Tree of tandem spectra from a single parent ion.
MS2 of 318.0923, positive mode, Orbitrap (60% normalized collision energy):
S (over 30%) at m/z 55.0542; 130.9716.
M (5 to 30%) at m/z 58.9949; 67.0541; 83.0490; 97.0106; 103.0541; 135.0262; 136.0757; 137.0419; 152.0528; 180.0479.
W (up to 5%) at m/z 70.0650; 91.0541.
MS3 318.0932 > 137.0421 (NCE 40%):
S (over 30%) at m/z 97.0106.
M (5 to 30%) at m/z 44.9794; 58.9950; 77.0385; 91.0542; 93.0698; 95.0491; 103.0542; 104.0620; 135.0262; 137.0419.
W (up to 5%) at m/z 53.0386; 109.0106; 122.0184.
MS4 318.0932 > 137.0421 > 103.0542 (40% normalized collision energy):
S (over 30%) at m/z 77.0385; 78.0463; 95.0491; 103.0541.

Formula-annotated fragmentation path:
C14H21ClNO3S+ -(C6H12ClNO3)-> C8H9S+ -(H2S)-> C8H7+
Adduct	[M+H]+
Formula	C14H20ClNO3S
Smiles	O=C(NCCCCc1ccc(Cl)s1)C(O)C1(O)CCC1
